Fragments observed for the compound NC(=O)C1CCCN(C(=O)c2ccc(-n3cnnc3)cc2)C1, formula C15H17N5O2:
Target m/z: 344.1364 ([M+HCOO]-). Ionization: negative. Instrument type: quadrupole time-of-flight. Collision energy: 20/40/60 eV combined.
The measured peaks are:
{117.0455   6; 144.0566   23; 255.1269   3; 271.1196   100; 298.1313   85}
CCS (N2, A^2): 180.3
